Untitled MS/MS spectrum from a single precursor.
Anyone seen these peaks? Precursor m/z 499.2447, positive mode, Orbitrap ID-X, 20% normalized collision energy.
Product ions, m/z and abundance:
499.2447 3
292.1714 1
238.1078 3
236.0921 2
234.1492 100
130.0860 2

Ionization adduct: [M+H]+
Give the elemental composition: C27H34N2O7
Give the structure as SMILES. CCOC(=O)C(CCc1ccccc1)NC(C)C(=O)N1Cc2cc(OC)c(OC)cc2CC1C(=O)O
Annotated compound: Moexipril
